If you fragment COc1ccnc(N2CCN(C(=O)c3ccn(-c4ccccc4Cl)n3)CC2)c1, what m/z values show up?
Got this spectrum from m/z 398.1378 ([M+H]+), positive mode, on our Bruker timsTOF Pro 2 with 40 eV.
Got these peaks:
m/z 398.138: 4 C20H21ClN5O2+; m/z 380.129: 3 C20H19ClN5O+; m/z 355.097: 3 C18H16ClN4O2+; m/z 248.059: 20 C12H11ClN3O+; m/z 223.028: 3; m/z 205.017: 100 C10H6ClN2O+; m/z 204.033: 12 C10H7ClN3+; m/z 192.114: 3 C10H14N3O+; m/z 177.103: 2 C10H13N2O+; m/z 151.087: 10 C8H11N2O+
m/z 142.053: 3 C9H6N2+
Collision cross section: 187.6
